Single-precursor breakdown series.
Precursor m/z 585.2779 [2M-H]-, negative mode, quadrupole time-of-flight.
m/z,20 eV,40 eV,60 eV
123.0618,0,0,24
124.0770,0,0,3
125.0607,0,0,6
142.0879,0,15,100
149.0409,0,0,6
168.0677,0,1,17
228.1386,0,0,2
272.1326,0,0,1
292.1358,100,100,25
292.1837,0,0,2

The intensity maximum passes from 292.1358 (C16H19FNO3-) at low energy to 142.0879 (C7H12NO2-) at high energy.
Question: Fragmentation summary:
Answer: 292.1358 C16H19FNO3-; 142.0879 C7H12NO2-; 123.0618 C8H8F-
Question: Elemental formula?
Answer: C16H20FNO3
Question: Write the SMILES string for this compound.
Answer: Cc1ccc(F)c(CC(=O)NC2CCC(C(=O)O)CC2)c1
